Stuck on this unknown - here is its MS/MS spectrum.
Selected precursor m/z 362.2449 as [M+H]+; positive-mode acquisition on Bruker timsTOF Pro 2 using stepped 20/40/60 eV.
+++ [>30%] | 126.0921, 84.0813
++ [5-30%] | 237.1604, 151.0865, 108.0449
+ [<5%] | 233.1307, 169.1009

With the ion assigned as [M+H]+, the free molecule has mass 362.2449 - 1.0073 = 361.2376.
The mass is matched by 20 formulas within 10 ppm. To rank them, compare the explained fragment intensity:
C20H31N3O3 +3.0 ppm, 100%
C15H29F2N7O -7.0 ppm, 100%
C13H31N9OS +1.1 ppm, 99%
C14H32N7O2P +5.9 ppm, 97%
Equal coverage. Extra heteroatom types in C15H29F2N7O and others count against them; C20H31N3O3 stands (+3.0 ppm, RDBE 7).
Subformula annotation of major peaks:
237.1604 C13H21N2O2+, loss of C7H11NO
151.0865 C8H11N2O+, loss of C12H21NO2
126.0921 C7H12NO+, loss of C13H20N2O2
108.0449 C6H6NO+, loss of C14H26N2O2
84.0813 C5H10N+, loss of C15H22N2O3; tetrahydropyridinium (piperidine type)
Give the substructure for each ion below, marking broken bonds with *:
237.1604 *c1ccc(C(=O)NCCOC2CCCC2)n1C
151.0865 *CCNC(=O)c1ccc(*)n1C
126.0921 *C1CCCCN1C(C)=O
108.0449 *C(=O)c1ccc(*)n1C
Conclusion: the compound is CC(=O)N1CCCCC1c1ccc(C(=O)NCCOC2CCCC2)n1C, formula C20H31N3O3.
